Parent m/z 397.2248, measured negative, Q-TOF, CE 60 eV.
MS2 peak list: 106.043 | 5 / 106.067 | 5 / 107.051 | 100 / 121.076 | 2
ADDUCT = [M-H]-
NEUTRAL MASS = 398.2318
FORMULA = C22H30N4O3
FRAGMENTS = 107.051 C7H7O-, 106.067 C7H8N-
SMILES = Cc1ccccc1OCC(=O)NCC1CC(=O)N(C(C)(C)C)C1c1cnn(C)c1
